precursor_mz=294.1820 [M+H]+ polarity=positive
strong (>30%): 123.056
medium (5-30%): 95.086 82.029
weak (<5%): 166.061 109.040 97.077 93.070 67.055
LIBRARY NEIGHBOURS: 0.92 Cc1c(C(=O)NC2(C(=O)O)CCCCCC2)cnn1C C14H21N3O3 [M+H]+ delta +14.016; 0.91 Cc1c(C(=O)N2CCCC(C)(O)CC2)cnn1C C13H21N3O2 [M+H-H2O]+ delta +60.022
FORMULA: C15H23N3O3
FRAGMENTS: 123.056 C6H7N2O+; 97.077 C5H9N2+; 95.086 C7H11+; 82.029 C4H4NO+
SMILES: COC(=O)C1CCCCCC1NC(=O)c1cn(C)nc1C
INSTRUMENT: Bruker timsTOF Pro 2
COLLISION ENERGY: 40 eV
CCS: 167.1
